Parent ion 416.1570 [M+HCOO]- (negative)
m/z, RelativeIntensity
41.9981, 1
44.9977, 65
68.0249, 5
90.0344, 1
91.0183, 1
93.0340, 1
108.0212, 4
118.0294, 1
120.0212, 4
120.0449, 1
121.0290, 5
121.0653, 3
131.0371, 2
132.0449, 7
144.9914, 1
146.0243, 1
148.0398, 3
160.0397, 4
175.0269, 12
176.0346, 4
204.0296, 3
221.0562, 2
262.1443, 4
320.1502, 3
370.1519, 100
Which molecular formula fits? C18H21N5O4. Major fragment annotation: 370.1519 C18H20N5O4-; 176.0346 C9H6NO3-; 160.0397 C9H6NO2-; 148.0398 C8H6NO2-; 132.0449 C8H6NO-; 121.0290 C7H5O2-; 68.0249 C2H2N3-; 44.9977 CHO2-. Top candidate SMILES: O=C(NCC(=O)N1CCC(Cn2ccnn2)CC1)c1ccc2c(c1)OCO2. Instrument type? Orbitrap ID-X. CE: NCE 15/20/60 merged.
